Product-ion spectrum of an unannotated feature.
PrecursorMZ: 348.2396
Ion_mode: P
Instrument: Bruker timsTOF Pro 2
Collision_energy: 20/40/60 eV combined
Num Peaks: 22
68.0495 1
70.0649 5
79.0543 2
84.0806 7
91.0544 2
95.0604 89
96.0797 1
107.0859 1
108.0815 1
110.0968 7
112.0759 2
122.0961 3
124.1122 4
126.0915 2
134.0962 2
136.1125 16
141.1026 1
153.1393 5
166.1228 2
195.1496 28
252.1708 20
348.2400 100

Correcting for [M+H]+, the parent compound comes out at 348.2396 - 1.0073 = 347.2323 Da.
There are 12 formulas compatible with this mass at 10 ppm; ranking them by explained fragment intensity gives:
C18H29N5O2 +0.6 ppm, 99%
C16H28F3N5 +7.6 ppm, 96%
C13H30ClN9 +3.0 ppm, 95%
The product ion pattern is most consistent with C18H29N5O2 (mass error +0.6 ppm, RDBE 7).
Assigned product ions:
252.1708 C13H22N3O2+, loss of C5H8N2
195.1496 C11H19N2O+, loss of C7H11N3O
153.1393 C9H17N2+, loss of C9H13N3O2
136.1125 C9H14N+, loss of C9H16N4O2
110.0968 C7H12N+, loss of C11H18N4O2
95.0604 C5H7N2+, loss of C13H23N3O2
84.0806 C5H10N+, loss of C13H20N4O2
Substructures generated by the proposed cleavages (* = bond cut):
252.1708 *N(C)C(=O)CN1CCCC1C1CCCN1C(C)=O
195.1496 *CN1CCCC1C1CCCN1C(C)=O
153.1393 *CN1CCCC1C1CCCN1*
95.0604 *Cc1cnn(C)c1
Hence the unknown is CC(=O)N1CCCC1C1CCCN1CC(=O)N(C)Cc1cnn(C)c1, corresponding to C18H29N5O2.
